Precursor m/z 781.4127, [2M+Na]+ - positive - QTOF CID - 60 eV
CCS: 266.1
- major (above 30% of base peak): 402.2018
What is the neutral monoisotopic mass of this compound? 379.2121
Neutral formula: C20H25N7O
Molecular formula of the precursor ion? C40H50N14NaO2+
